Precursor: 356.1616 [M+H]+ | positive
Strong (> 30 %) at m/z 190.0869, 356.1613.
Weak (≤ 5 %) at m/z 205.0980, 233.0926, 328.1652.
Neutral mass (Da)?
355.1532
Which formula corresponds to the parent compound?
C19H21N3O4
Product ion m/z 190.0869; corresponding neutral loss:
C8H10N2O2
Which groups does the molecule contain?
amide; lactam; methoxy; benzene ring
Proposed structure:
COc1cccc(N2CC(NC(=O)c3noc4c3CCCC4)CC2=O)c1
Instrument:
Bruker timsTOF Pro 2
Collision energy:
20 eV
CCS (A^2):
188.9
